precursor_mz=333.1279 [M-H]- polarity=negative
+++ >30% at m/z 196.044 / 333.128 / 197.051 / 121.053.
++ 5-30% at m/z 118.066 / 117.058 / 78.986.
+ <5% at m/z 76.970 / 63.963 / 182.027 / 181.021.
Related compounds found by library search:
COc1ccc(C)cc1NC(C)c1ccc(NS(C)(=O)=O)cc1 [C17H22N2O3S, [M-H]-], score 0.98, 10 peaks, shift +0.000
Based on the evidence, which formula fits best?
C17H22N2O3S
Major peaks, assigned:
197.051 C9H11NO2S-; 196.044 C9H10NO2S-; 121.053 C7H7NO-
Predicted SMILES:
Cc1ccc(NC(C)c2ccc(NS(C)(=O)=O)cc2)c(OC)c1
Which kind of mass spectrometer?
Bruker timsTOF Pro 2
Energy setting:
20/40/60 eV combined
Collision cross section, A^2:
190.5
